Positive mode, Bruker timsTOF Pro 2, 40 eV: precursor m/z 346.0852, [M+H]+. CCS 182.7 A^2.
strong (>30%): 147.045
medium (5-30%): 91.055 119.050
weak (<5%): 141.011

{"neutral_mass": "345.0768", "precursor_ion": "C18H17ClNO4+", "fragments": "147.045 C9H7O2+, 119.050 C8H7O+, 91.055 C7H7+", "diagnostic_ions": "91.055 = benzyl/tropylium", "formula": "C18H16ClNO4", "rdbe": "11", "groups": "carboxylic acid; amide; benzene ring; aryl chloride", "smiles": "O=C(O)CC(NC(=O)c1ccc2c(c1)CCO2)c1cccc(Cl)c1"}
